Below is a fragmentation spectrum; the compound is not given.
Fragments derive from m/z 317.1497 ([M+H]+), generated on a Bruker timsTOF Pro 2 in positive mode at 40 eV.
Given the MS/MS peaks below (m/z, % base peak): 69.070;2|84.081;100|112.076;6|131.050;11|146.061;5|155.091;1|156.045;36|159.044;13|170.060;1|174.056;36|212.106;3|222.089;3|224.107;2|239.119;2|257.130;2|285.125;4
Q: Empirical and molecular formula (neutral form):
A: C17H20N2O4
Q: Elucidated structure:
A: COCc1c(C(=O)NC2CCCCNC2=O)oc2ccccc12
